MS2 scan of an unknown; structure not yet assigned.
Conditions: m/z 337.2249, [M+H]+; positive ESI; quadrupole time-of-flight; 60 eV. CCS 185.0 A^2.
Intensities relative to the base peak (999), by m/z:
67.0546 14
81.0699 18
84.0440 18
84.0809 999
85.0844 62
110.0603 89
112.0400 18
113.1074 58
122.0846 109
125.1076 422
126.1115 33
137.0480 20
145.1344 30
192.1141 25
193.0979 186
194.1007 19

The [M+H]+ assignment implies a neutral mass of 337.2249 - 1.0073 = 336.2176 Da.
Candidate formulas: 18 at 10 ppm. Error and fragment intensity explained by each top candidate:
C10H28N10OS +2.4 ppm, 93%
C17H28N4O3 +4.4 ppm, 95%
C12H26F2N8O -6.4 ppm, 93%
On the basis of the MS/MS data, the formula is C17H28N4O3 (+4.4 ppm; 6 rings and double bonds).
MS2 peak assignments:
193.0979 C10H13N2O2+, loss of C7H16N2O
125.1076 C7H13N2+, loss of C10H16N2O3
122.0846 C7H10N2+, loss of C10H19N2O3
113.1074 C6H13N2+, loss of C11H16N2O3
110.0603 C6H8NO+, loss of C11H21N3O2
84.0809 C5H10N+, loss of C12H19N3O3
Annotation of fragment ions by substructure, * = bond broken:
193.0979 *C(=O)c1c(C)nc(C(C)(C)C)[nH]c1=O
113.1074 *CCN1CCN(*)CC1
In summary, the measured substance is [nH]1c(C(C)(C)C)nc(C)c(C(=O)N2CCN(CCOC)CC2)c1=O, of composition C17H28N4O3.
